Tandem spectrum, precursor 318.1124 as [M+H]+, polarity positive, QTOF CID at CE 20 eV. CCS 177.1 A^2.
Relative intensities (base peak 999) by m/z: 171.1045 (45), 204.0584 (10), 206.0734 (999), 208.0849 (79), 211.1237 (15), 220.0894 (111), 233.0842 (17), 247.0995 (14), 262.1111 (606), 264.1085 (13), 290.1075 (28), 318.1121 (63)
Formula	C15H16ClN5O
Smiles	O=C(Cn1cnnn1)N1CC2(CCCC2)c2cccc(Cl)c21
